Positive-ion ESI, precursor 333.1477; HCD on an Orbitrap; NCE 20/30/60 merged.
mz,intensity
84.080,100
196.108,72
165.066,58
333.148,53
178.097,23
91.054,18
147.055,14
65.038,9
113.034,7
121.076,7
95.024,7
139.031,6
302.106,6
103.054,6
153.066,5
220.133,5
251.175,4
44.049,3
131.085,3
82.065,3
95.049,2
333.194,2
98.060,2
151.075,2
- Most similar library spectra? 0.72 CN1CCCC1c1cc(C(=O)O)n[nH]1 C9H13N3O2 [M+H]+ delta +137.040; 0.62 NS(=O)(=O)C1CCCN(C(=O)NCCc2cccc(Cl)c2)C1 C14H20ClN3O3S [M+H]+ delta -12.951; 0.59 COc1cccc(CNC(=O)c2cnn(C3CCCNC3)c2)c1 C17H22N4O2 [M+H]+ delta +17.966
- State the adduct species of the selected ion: [M+H]+
- Neutral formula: C17H21ClN4O
- Going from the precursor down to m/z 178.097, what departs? C8H10ClN
- Contained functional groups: amide; tertiary amine; benzene ring; pyrrolidine; pyrazole; aryl chloride
- Which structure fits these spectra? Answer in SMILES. CN1CCCC1c1cc(C(=O)NCCc2ccc(Cl)cc2)n[nH]1
